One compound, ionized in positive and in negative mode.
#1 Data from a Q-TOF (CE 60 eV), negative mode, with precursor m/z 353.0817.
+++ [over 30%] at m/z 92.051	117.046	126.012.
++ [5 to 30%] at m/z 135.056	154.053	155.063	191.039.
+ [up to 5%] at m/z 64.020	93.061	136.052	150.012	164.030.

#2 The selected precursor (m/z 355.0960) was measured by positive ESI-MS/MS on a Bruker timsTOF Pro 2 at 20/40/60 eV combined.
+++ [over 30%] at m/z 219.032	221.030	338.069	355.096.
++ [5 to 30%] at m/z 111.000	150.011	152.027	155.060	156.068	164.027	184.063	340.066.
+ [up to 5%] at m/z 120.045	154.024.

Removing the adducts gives 354.0890 from 353.0817 as [M-H]-, 354.0887 from 355.0960 as [M+H]+.
{"formula": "C18H15ClN4O2", "fragments": "from the [M+H]+ precursor, 338.069 C18H13ClN3O2+, 219.032 C11H8ClN2O+, 156.068 C10H8N2+, 155.060 C10H7N2+, 111.000 C6H4Cl+", "smiles": "O=C(N)c1ccc(NC(=O)c2cnn(-c3cccc(Cl)c3)c2C)cc1"}
